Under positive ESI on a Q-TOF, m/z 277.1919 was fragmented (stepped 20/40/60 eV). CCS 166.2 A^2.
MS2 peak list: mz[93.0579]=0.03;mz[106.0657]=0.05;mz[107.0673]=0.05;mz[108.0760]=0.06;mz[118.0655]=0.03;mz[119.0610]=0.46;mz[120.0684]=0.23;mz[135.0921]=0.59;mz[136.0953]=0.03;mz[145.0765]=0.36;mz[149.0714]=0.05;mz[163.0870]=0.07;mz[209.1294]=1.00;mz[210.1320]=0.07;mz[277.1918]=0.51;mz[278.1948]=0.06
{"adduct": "[M+H]+", "neutral_mass": "276.1838", "precursor_ion": "C16H25N2O2+", "fragments": "209.1294 C11H17N2O2+, 145.0765 C9H9N2+, 135.0921 C8H11N2+, 120.0684 C7H8N2+, 119.0610 C7H7N2+", "formula": "C16H24N2O2", "rdbe": "6", "groups": "amide, aniline nitrogen, benzene ring", "smiles": "CCOCC(=O)Nc1ccccc1N(C)C1CCCC1"}
